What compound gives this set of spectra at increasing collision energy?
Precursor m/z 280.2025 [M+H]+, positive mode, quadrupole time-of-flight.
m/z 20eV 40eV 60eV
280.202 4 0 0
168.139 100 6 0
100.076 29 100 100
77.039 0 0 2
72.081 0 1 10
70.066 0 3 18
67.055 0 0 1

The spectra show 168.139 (C10H18NO+) as the strongest signal at low energy, with 100.076 (C5H10NO+) taking its place at high energy.
{"fragments": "168.139 C10H18NO+; 100.076 C5H10NO+; 70.066 C4H8N+", "formula": "C15H25N3O2", "smiles": "CC(C)c1nnc(CN2CCOCC2CC2CCC2)o1", "name": "3-(cyclobutylmethyl)-4-{[5-(propan-2-yl)-1,3,4-oxadiazol-2-yl]methyl}morpholine"}
